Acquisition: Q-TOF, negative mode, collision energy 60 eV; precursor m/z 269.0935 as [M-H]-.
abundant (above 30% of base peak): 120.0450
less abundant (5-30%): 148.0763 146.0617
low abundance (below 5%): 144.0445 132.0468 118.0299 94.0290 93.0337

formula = C15H14N2O3
smiles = O=C(c1ncccc1O)N1CCCc2cccc(O)c21
name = 1-(3-hydroxypyridine-2-carbonyl)-1,2,3,4-tetrahydroquinolin-8-ol
